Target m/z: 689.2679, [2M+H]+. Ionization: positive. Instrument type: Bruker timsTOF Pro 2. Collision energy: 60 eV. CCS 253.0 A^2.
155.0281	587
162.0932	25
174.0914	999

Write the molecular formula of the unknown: C17H20N4O2S. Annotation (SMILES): CNc1snc(C)c1C(=O)NCc1ccc(N2CCCC2=O)cc1. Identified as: 3-methyl-5-(methylamino)-N-{[4-(2-oxopyrrolidin-1-yl)phenyl]methyl}-1,2-thiazole-4-carboxamide.
